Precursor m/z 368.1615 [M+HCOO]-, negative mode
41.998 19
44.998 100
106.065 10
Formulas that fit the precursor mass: C19H21N3O2 (-0.2 ppm), C10H23FN7O2P (-0.6 ppm), C9H19F2N9O2 (+1.0 ppm), C16H22FN3O3 (-3.8 ppm); 14 CHNOPSFCl formulas within 5 ppm
State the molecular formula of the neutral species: C19H21N3O2
Note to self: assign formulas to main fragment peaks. 41.998 CNO-
Peaks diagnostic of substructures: 41.998 = cyanate
Candidate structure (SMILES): C(=O)(NCC(O)c1ccc2c(ccn2C)c1)Nc1ccccc1C
MS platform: Orbitrap ID-X
Which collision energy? NCE 60%
